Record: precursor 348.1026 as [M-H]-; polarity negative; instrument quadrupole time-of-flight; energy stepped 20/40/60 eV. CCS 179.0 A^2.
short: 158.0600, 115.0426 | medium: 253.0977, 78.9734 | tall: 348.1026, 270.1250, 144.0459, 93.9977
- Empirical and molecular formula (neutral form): C16H19N3O4S
- Major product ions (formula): 270.1250 C15H16N3O2-; 253.0977 C15H13N2O2-; 144.0459 C9H6NO-; 93.9977 CH4NO2S-; 78.9734 HNO2S-
- Which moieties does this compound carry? amide, sulfonamide, benzene ring, pyridine, piperidine
- Write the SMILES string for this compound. CS(=O)(=O)NC1CCCN(C(=O)c2cc3ccccc3[nH]c2=O)C1
